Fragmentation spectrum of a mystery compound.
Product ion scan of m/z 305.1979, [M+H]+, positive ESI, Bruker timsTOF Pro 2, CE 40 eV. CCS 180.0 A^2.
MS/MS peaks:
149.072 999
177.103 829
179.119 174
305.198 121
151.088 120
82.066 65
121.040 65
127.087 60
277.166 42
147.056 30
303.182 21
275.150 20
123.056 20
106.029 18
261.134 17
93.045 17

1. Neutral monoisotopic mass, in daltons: 304.1899
2. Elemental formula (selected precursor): C16H25N4O2+
3. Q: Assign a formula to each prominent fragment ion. 277.166 C14H21N4O2+; 179.119 C10H15N2O+; 177.103 C10H13N2O+; 151.088 C8H11N2O+; 149.072 C8H9N2O+; 127.087 C6H11N2O+; 121.040 C6H5N2O+; 82.066 C5H8N+
4. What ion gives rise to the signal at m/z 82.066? C5H8N+
5. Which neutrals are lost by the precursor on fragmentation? C2H4 (ethylene) to 277.166
6. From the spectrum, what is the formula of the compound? C16H24N4O2
7. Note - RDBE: 7
8. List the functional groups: amide; aniline nitrogen; pyridine; piperidine
9. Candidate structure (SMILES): CCN(CC)c1ccc(C(=O)N2CCC(C(N)=O)CC2)cn1
